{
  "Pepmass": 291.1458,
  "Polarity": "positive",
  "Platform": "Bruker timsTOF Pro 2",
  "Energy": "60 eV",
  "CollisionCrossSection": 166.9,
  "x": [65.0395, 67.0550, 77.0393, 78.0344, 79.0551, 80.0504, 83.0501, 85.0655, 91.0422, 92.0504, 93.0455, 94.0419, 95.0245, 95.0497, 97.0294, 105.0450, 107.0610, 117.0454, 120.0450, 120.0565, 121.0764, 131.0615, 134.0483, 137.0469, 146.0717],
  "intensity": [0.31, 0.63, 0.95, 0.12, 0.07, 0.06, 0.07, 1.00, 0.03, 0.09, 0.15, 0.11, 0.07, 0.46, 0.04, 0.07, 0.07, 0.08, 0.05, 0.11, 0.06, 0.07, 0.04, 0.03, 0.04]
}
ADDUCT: [M+H]+
FORMULA: C14H18N4O3
SMILES: CCOc1cnc(-c2noc(C3(CCOC)CC3)n2)cn1
NAME: 2-ethoxy-5-{5-[1-(2-methoxyethyl)cyclopropyl]-1,2,4-oxadiazol-3-yl}pyrazine
